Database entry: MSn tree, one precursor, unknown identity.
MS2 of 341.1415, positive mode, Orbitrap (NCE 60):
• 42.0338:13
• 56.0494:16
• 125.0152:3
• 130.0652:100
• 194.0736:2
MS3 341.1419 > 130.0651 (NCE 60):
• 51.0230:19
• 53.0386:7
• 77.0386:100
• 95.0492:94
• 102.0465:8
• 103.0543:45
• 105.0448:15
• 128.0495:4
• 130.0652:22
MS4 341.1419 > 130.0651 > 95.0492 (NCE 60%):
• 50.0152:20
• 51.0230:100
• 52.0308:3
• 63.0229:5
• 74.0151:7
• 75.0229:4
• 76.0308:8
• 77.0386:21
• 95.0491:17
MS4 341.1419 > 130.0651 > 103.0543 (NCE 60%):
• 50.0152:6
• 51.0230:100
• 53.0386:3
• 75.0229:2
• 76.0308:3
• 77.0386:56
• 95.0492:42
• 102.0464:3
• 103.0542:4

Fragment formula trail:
C20H22ClN2O+ -(C11H14ClNO)-> C9H8N+ -(CHN)-> C8H7+
1. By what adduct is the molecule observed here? [M+H]+
2. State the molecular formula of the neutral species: C20H21ClN2O
3. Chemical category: Organoheterocyclic compounds > Piperidines > Phenylpiperidines
4. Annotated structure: OC1(c2ccc(Cl)cc2)CCN(Cc2c[nH]c3ccccc23)CC1
